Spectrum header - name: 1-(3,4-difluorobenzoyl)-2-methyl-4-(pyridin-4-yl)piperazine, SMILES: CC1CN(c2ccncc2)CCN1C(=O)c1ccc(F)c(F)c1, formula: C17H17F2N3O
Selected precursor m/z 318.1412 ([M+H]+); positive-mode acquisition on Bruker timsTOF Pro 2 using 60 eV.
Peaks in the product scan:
strong (>30%): 113.020 141.015
medium (5-30%): 79.042 93.058 94.060 107.061 119.061 121.076
